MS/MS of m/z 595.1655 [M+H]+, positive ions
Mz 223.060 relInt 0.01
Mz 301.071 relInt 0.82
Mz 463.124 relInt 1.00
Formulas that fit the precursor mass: C27H30O15 (-0.4 ppm), C15H27F5N6O13 (+4.4 ppm), C35H28F2N2OS2 (-4.9 ppm); 452 CHNOPSFCl formulas within 5 ppm. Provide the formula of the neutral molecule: C27H30O15. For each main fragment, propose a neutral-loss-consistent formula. 463.124 C22H23O11+; 301.071 C16H13O6+. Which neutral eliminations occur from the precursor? C5H8O4 (an anhydropentose) to 463.124. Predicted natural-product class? Shikimates and Phenylpropanoids / Coumarins / Simple coumarins. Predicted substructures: phenol; alcohol; methoxy; glycoside; benzene ring. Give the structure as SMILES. COc1cc(OC2OC(COC3OCC(O)(CO)C3O)C(O)C(O)C2O)c2c(-c3ccc(O)c(O)c3)cc(=O)oc2c1. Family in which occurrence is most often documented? Rubiaceae. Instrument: Orbitrap ID-X. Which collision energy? 15% (normalized).
